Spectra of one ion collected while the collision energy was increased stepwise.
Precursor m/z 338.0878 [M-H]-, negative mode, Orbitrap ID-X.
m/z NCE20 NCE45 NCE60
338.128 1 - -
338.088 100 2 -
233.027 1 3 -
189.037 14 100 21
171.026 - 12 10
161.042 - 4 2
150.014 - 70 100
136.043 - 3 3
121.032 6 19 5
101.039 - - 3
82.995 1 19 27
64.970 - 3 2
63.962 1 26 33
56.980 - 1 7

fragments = 189.037 C11H9OS-, 171.026 C11H7S-, 121.032 C4H9O2S-, 82.995 C4H3S-, 63.962 O2S-
formula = C16H21NO3S2
smiles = CC(C)CS(=O)(=O)NCc1ccc(C(O)c2ccccc2)s1
